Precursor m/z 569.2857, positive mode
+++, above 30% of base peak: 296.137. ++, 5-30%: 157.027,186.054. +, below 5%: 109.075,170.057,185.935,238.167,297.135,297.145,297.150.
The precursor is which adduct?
[2M+Na]+
Anyone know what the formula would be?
C15H19N3O2
Annotate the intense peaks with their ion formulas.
296.137 C15H19N3NaO2+, 170.057 C9H9NNaO+, 157.027 C8H6NaO2+
Annotated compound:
2-({[(1-ethyl-1H-pyrazol-4-yl)methyl](methyl)amino}methyl)benzoic acid
Structure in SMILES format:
c1cccc(C(=O)O)c1CN(C)Cc1cnn(CC)c1
Instrument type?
Bruker timsTOF Pro 2
Energy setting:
40 eV
Collision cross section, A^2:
235.2
